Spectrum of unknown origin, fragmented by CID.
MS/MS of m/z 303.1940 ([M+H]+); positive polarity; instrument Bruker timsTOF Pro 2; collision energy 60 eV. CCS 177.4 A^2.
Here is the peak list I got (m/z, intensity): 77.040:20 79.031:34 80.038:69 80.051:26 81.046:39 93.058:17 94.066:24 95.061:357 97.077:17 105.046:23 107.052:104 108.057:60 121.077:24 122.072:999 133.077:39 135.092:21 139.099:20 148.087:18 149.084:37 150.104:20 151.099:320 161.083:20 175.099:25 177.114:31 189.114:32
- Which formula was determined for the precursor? C15H23N6O+
- Top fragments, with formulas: 151.099 C7H11N4+; 149.084 C7H9N4+; 133.077 C8H9N2+; 122.072 C6H8N3+; 108.057 C5H6N3+; 95.061 C5H7N2+; 81.046 C4H5N2+; 80.038 C4H4N2+
- State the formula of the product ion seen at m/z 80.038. C4H4N2+
- Predicted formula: C15H22N6O
- Structure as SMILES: CN(C)c1nccc(N2CC(CO)C(c3cnn(C)c3)C2)n1
- Compound: [(3S,4R)-1-[2-(dimethylamino)pyrimidin-4-yl]-4-(1-methyl-1H-pyrazol-4-yl)pyrrolidin-3-yl]methanol
